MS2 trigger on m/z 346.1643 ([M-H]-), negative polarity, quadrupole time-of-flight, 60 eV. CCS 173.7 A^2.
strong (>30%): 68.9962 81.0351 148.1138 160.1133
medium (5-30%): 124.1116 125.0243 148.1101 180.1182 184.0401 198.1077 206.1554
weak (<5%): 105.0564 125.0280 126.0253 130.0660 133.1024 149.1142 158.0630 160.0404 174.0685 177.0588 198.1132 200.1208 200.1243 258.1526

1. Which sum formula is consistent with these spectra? C17H24F3NO3
2. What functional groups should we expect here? carboxylic acid, amide, pyrrolidine, trifluoromethyl
3. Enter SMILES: O=C(CC1(C(=O)O)CC1)N1CC(C2CCCCC2)CC1C(F)(F)F
